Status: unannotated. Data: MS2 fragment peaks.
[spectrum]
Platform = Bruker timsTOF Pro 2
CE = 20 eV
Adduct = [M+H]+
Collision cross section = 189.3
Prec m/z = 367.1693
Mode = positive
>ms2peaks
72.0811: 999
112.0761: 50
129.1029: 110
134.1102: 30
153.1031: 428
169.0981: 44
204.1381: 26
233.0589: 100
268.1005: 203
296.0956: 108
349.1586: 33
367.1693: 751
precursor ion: C18H27N2O4S+
neutral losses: C4H9N (pyrrolidine) to 296.0956
formula: C18H26N2O4S
smiles: Cc1cc(C)c(C)c(S(=O)(=O)CC(=O)NCC(=O)N2CCCC2)c1C
